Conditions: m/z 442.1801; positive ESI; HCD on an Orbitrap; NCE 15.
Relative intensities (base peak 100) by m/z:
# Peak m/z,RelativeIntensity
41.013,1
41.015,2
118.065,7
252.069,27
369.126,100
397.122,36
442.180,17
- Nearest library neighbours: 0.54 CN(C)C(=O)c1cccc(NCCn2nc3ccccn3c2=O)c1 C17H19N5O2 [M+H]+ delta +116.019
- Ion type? [M+H]+
- Which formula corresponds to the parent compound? C23H27N3O4S
- Which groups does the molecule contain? amide, sulfonamide, benzene ring, piperidine
- Report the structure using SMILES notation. CCNC(=O)C1Cc2ccccc2N1C(=O)c1ccc(S(=O)(=O)N2CCCCC2)cc1
